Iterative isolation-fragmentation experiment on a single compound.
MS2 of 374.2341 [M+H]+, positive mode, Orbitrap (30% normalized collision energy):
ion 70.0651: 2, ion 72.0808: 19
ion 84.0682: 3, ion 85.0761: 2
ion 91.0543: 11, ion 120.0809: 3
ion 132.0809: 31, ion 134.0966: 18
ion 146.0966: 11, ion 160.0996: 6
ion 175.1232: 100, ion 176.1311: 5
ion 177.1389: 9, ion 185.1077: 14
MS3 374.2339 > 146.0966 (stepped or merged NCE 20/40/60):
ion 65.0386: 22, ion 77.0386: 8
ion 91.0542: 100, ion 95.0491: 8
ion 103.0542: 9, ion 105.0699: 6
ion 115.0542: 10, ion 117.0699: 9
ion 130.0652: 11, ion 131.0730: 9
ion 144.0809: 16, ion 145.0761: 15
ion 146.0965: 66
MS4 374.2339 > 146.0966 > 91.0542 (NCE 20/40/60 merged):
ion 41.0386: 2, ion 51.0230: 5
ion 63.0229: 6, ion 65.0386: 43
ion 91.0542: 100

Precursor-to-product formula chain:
C23H28N5+ -(C13H16N4)-> C10H12N+ -(C3H5N)-> C7H7+
1. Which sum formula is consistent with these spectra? C23H27N5
2. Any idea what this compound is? SANT-1
3. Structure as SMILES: Cc1nn(-c2ccccc2)c(C)c1C=NN1CCN(Cc2ccccc2)CC1
